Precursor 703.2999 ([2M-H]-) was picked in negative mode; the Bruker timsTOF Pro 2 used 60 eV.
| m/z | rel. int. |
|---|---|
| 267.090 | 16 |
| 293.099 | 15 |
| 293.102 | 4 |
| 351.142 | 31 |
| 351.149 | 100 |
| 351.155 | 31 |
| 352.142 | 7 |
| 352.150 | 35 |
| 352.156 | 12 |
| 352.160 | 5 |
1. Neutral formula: C19H20N4O3
2. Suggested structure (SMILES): c1(-c2cccc(C(=O)NC3CC(C)(O)C3)c2)cnc2[nH]c(=O)n(C)c2c1
